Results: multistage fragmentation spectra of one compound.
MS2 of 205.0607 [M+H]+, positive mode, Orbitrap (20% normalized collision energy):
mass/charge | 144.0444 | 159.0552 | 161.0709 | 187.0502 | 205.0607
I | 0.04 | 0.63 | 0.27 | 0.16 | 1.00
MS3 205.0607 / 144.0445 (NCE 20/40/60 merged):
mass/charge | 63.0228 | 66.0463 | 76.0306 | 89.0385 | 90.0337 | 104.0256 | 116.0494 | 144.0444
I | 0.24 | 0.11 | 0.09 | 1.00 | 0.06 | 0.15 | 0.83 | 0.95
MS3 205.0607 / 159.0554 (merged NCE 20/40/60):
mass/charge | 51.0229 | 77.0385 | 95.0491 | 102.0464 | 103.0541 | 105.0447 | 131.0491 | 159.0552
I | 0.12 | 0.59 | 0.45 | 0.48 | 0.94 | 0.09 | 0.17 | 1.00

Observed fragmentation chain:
C10H9N2O3+, minus CH3NO2 gives C9H6NO+
C10H9N2O3+, minus CH2O2 gives C9H7N2O+
FORMULA: C10H8N2O3
SMILES: O=C(O)Cc1n[nH]c(=O)c2ccccc12
